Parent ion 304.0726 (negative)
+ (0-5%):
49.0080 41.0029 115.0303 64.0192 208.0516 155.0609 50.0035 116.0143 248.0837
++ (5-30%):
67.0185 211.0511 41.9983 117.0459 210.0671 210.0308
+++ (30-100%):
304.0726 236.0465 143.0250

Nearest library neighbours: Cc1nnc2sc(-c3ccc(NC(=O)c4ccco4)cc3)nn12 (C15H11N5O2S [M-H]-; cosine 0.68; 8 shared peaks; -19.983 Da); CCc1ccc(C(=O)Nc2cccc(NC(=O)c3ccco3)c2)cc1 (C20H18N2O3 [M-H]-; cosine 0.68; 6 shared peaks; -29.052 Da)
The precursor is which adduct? [M-H]-
Formula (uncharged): C17H11N3O3
Give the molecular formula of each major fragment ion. 236.0465 C13H6N3O2-, 210.0671 C12H8N3O-, 67.0185 C4H3O-, 49.0080 C4H-, 41.9983 CNO-
Identify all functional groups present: amide; benzene ring; pyridine; furan
Record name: N-[3-([1,3]oxazolo[4,5-b]pyridin-2-yl)phenyl]furan-2-carboxamide
Enter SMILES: O=C(Nc1cccc(-c2nc3ncccc3o2)c1)c1ccco1
Instrument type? Orbitrap ID-X, MSn scans merged into one pseudo-MS2
Collision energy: NCE 20/40/45/60 merged
